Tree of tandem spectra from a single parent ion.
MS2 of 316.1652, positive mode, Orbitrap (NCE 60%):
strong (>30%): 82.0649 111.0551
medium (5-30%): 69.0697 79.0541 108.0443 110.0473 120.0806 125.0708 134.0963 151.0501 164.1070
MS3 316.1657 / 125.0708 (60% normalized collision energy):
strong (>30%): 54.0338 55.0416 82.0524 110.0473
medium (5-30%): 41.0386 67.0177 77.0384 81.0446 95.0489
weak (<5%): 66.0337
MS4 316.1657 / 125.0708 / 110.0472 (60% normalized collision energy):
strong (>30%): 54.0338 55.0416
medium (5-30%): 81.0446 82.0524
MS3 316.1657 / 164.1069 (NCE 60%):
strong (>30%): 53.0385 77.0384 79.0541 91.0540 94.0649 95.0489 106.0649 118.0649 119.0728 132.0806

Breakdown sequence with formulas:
C17H22N3O3+, minus C11H13NO2 gives C6H9N2O+, minus CH3 gives C5H6N2O+
C17H22N3O3+, minus C7H8N2O2 gives C10H14NO+
Question: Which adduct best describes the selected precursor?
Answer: [M+H]+
Question: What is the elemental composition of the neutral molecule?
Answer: C17H21N3O3
Question: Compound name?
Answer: EiM08-38832
Question: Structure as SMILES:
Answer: COc1ncccc1NC(=O)CC1(n2cccc2)CCOCC1
